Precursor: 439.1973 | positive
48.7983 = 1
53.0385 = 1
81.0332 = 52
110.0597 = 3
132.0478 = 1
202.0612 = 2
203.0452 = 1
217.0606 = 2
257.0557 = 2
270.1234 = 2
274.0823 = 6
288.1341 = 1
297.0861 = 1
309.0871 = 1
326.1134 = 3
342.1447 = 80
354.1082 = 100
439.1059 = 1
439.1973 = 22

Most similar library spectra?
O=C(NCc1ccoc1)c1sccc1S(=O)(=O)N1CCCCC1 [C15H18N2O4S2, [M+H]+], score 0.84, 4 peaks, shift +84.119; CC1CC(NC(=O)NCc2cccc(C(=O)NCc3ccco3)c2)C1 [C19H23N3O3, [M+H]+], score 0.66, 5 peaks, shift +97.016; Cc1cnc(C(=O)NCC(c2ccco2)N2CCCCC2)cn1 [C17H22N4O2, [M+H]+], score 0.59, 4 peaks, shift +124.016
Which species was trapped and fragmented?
[M+H]+
Exact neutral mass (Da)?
438.1903
Formula:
C23H26N4O5
Main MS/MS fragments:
354.1082 C18H16N3O5+; 342.1447 C18H20N3O4+; 274.0823 C13H12N3O4+; 110.0597 C6H8NO+; 81.0332 C5H5O+
Structural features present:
amide; benzene ring; furan; pyrimidine
Molecular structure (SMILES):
C(CC(=O)NCc1ccco1)n1c(=O)c2ccccc2n(CC(=O)NC2CCCC2)c1=O
Instrument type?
Orbitrap ID-X
CE:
NCE 15%
